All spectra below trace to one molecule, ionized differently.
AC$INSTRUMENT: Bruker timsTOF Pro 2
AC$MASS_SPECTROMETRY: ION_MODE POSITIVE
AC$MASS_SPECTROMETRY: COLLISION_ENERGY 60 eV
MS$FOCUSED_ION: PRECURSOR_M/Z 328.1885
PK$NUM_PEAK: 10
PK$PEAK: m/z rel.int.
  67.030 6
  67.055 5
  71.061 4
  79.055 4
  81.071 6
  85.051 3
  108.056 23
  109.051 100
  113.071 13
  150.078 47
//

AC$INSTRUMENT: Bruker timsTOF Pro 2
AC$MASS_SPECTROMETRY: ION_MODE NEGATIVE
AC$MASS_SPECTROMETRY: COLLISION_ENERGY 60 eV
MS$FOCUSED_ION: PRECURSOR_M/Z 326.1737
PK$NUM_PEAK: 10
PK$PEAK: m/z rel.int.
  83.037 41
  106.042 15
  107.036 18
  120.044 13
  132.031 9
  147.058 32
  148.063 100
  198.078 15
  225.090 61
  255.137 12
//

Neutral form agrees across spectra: 327.1812 from 328.1885 as [M+H]+; 327.1810 from 326.1737 as [M-H]-.
Question: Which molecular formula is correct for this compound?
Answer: C16H21N7O
Question: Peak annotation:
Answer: from the [M+H]+ precursor, 150.078 C6H8N5+, 113.071 C5H9N2O+, 81.071 C6H9+, 67.055 C5H7+, 67.030 C3H3N2+
Question: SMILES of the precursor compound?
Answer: CCc1nnc(CC2CCC(Nc3cc(C)nc4ncnn34)C2)o1
